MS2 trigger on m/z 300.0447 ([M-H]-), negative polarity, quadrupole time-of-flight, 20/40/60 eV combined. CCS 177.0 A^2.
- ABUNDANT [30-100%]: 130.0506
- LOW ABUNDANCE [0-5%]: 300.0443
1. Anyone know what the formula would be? C13H13ClFNO4
2. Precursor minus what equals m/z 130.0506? C8H4ClFO
3. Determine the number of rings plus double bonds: 7
4. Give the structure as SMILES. O=C(O)C1CN(C(=O)Cc2c(F)cccc2Cl)CCO1
